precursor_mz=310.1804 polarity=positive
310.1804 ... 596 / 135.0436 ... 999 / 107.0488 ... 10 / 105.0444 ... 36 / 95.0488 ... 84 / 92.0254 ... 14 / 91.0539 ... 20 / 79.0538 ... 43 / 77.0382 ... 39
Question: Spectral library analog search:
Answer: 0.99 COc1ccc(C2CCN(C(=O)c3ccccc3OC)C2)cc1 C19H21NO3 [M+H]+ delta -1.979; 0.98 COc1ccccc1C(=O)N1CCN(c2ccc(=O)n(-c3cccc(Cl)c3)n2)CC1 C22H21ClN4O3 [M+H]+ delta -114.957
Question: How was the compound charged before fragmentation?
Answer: [M+H]+
Question: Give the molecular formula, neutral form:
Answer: C20H23NO2
Question: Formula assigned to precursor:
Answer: C20H24NO2+
Question: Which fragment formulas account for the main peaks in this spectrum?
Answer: 135.0436 C8H7O2+; 95.0488 C6H7O+; 79.0538 C6H7+
Question: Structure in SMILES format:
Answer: COc1ccccc1C(=O)N1CCC(Cc2ccccc2)CC1
Question: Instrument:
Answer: Orbitrap ID-X
Question: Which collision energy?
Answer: NCE 20/30/60 merged
